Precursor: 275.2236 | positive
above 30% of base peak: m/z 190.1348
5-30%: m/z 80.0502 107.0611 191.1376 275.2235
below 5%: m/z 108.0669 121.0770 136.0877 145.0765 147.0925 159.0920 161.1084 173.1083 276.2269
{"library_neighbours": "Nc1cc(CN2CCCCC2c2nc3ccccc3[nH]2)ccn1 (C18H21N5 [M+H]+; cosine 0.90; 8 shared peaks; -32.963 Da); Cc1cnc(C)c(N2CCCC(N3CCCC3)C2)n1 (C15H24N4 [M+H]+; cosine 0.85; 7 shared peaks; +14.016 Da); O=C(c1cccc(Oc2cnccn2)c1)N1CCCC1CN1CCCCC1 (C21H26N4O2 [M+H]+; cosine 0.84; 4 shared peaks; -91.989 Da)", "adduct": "[M+H]+", "formula": "C16H26N4", "fragments": "190.1348 C11H16N3+; 107.0611 C6H7N2+; 80.0502 C5H6N+", "groups": "tertiary amine; pyridine; piperidine", "smiles": "Nc1cc(CN2CCCC(N3CCCCC3)C2)ccn1", "instrument": "Bruker timsTOF Pro 2", "collision_energy": "20/40/60 eV combined", "ccs": "161.9"}
